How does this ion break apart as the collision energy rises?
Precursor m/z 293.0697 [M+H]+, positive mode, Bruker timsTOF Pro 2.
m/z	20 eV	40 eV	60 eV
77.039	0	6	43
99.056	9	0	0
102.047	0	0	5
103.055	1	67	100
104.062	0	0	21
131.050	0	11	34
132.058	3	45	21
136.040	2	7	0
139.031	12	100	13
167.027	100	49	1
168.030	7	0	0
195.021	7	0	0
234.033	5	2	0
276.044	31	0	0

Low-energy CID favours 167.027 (C9H8ClO+), whereas high-energy CID favours 103.055 (C8H7+).
Fragmentation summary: 276.044 C14H11ClNO3+, 167.027 C9H8ClO+, 139.031 C8H8Cl+, 131.050 C9H7O+, 103.055 C8H7+, 77.039 C6H5+
Neutral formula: C14H13ClN2O3
Structure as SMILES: Cc1oncc1NC(=O)C1COc2ccc(Cl)cc2C1
Name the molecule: 6-chloro-N-(5-methyl-1,2-oxazol-4-yl)-3,4-dihydro-2H-1-benzopyran-3-carboxamide
